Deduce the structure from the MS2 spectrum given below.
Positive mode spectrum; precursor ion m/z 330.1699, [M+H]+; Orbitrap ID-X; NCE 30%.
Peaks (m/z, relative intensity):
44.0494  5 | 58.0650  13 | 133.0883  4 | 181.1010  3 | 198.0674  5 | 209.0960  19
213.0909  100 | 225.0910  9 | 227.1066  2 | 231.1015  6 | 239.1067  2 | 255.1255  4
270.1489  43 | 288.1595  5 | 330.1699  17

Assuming [M+H]+, subtracting the adduct gives 330.1699 - 1.0073 = 329.1626 Da for the neutral.
Formula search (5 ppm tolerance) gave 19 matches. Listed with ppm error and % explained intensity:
C19H23NO4 -0.3 ppm, 100%
C10H25FN5O4P -0.6 ppm, 98%
C9H21F2N7O4 +1.0 ppm, 98%
C13H24N5O3P +2.9 ppm, 98%
C12H20FN7O3 +4.4 ppm, 100%
Parsimony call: C19H23NO4 (-0.3 ppm, RDBE 9) beats C12H20FN7O3, which covers the fragments equally but needs more heteroatom kinds.
Fragments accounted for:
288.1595 C17H22NO3+, loss of ketene (C2H2O)
270.1489 C17H20NO2+, loss of acetic acid (C2H4O2)
231.1015 C14H15O3+, loss of C5H9NO
225.0910 C15H13O2+, loss of C4H11NO2
213.0909 C14H13O2+, loss of C5H11NO2
209.0960 C15H13O+, loss of C4H11NO3
58.0650 C3H8N+, loss of C16H16O4
Fragments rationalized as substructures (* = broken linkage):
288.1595 *OC1C=CC23CCN(C)Cc4ccc(OC)c(c42)OC3C1
270.1489 *C1C=CC23CCN(C)Cc4ccc(OC)c(c42)OC3C1
Which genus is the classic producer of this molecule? Narcissus
The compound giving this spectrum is O-Acetylgalanthamine, C19H23NO4, SMILES COc1ccc2c3c1OC1CC(OC(C)=O)C=CC31CCN(C)C2.
